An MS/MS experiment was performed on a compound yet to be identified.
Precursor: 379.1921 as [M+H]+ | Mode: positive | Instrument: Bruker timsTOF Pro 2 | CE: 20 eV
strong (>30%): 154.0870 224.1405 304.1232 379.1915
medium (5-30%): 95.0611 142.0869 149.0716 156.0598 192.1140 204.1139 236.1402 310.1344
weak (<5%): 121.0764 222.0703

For [M+H]+ the neutral molecule weighs 379.1921 - 1.0073 = 378.1848.
Accurate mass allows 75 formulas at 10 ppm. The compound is C17H26N6O2S (+2.7 ppm, 8 rings plus double bonds).
Observed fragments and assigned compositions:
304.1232 C14H18N5OS+, loss of C3H9NO
236.1402 C12H18N3O2+, loss of C5H9N3S
224.1405 C11H18N3O2+, loss of C6H9N3S
204.1139 C11H14N3O+, loss of C6H13N3OS
156.0598 C6H10N3S+, loss of C11H17N3O2
154.0870 C8H12NO2+, loss of C9H15N5S
149.0716 C8H9N2O+, loss of C9H18N4OS
142.0869 C7H12NO2+, loss of C10H15N5S
95.0611 C5H7N2+, loss of C12H20N4O2S
Substructure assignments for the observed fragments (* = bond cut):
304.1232 *C(=O)CC(CNc1nc(C(C)C)ns1)C(*)c1cnn(C)c1
236.1402 *CC1CC(=O)N(CCOC)C1c1cnn(C)c1
224.1405 *C1CC(=O)N(CCOC)C1c1cnn(C)c1
204.1139 *CCN1C(=O)CC(C*)C1c1cnn(C)c1
With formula C17H26N6O2S, the structure that explains the spectrum is O=C1CC(CNc2nc(C(C)C)ns2)C(c2cnn(C)c2)N1CCOC.
